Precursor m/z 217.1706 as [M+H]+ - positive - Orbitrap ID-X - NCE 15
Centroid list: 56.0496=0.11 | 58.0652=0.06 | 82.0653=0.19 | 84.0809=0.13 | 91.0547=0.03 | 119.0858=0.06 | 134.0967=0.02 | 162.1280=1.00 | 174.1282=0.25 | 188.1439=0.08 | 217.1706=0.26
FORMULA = C14H20N2
SMILES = c1ccc(C2CC2NC2CCNCC2)cc1
NAME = GSK-LSD1
